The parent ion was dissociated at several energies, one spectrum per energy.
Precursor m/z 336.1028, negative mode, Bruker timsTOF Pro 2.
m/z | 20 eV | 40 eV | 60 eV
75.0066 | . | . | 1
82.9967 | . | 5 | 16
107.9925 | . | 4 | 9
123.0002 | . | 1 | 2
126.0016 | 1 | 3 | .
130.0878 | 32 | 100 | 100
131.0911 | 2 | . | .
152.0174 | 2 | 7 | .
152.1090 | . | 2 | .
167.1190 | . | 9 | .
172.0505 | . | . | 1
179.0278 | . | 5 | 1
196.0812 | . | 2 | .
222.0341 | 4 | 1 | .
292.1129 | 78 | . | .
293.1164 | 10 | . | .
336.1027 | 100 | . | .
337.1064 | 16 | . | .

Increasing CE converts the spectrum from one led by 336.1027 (C15H18N3O4S-) to one led by 130.0878 (C6H12NO2-).
What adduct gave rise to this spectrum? [M-H]-
Neutral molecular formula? C15H19N3O4S
SMILES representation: CC(C)(C)C(NC(=O)CCc1nnc(-c2ccsc2)o1)C(=O)O
